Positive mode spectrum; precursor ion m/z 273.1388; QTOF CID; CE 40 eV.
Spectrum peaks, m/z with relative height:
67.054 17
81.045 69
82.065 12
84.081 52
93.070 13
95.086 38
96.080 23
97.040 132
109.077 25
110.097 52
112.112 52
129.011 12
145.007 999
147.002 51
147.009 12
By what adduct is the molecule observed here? [M+H]+
Candidate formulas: C11H20N4O2S (+3.0 ppm), C18H21Cl (-6.1 ppm), C13H18F2N2O2 (-7.8 ppm); 17 CHNOPSFCl formulas within 10 ppm
Determine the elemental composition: C11H20N4O2S
If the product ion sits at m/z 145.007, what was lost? C7H16N2
Structurally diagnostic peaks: 84.081 = tetrahydropyridinium (piperidine type)
Calc. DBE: 4
Candidate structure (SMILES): CC(N)C1CCCCN1S(=O)(=O)c1cnn(C)c1
